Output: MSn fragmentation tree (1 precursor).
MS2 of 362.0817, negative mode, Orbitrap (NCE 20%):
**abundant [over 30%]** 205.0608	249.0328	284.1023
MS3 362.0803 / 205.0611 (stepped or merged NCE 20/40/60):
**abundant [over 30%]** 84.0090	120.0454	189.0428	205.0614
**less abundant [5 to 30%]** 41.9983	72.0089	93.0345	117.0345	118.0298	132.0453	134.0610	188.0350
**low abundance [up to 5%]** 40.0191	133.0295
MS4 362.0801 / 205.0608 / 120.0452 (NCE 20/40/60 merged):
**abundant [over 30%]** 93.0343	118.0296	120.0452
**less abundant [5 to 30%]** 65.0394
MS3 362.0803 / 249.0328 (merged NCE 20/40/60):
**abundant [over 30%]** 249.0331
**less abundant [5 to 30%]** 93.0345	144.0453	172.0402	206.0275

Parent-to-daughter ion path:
C16H16N3O5S-, minus C6H7NO2S gives C10H9N2O3-, minus C3H3NO2 gives C7H6NO-
C16H16N3O5S-, minus C5H7NO2 gives C11H9N2O3S-
- PRECURSOR_TYPE: [M-H]-
- Which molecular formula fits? C16H17N3O5S
- Resolved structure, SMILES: C1(=O)C(NC(=O)C(N)c2ccc(O)cc2)C2SCC(C)=C(C(=O)O)N12
- Title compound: cefadroxil
